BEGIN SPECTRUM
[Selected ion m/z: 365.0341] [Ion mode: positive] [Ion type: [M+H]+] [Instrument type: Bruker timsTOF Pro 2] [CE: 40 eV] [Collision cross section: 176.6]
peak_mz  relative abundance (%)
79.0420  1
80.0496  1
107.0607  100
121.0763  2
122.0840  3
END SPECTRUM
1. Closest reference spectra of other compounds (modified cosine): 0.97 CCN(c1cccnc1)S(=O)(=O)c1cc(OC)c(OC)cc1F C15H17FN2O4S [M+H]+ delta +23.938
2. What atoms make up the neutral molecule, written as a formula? C14H12ClF3N2O2S
3. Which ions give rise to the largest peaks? 107.0607 C6H7N2+
4. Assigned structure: C(F)(F)(F)c1cc(S(=O)(=O)N(CC)c2cccnc2)ccc1Cl
